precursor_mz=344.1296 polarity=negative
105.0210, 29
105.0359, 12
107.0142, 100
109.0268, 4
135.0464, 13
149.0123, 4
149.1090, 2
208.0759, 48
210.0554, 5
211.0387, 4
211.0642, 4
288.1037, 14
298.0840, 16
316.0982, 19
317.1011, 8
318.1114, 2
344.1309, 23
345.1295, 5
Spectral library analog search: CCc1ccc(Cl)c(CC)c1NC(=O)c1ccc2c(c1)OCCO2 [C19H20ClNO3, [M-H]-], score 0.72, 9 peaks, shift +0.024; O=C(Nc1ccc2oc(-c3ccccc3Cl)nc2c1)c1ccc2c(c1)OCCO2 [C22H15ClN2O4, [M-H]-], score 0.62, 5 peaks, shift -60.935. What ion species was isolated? [M-H]-. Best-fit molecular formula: C22H19NO3. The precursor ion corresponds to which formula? C22H18NO3-. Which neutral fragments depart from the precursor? C2H4 (ethylene) to 316.0982. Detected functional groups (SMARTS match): amide; benzene ring. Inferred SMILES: O=C(Nc1ccccc1Cc1ccccc1)c1ccc2c(c1)OCCO2. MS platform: Bruker timsTOF Pro 2. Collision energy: 40 eV. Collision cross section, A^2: 189.2.
